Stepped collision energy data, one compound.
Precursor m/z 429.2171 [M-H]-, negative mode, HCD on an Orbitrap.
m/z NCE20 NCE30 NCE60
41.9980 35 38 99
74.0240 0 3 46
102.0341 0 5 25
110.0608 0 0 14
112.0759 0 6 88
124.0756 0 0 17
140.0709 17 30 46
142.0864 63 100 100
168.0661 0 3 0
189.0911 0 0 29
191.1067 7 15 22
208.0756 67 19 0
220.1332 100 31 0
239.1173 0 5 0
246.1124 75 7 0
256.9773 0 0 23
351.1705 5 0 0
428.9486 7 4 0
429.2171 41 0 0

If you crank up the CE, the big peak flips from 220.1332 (C13H18NO2-) to 142.0864 (C7H12NO2-).
fragments	246.1124 C14H16NO3-; 220.1332 C13H18NO2-; 208.0756 C14H10NO-; 191.1067 C12H15O2-; 189.0911 C12H13O2-; 142.0864 C7H12NO2-; 140.0709 C7H10NO2-; 124.0756 C7H10NO-
formula	C27H30N2O3
smiles	O=C(NCC(O)(c1ccccc1)C1CCOCC1)NC(c1ccccc1)c1ccccc1
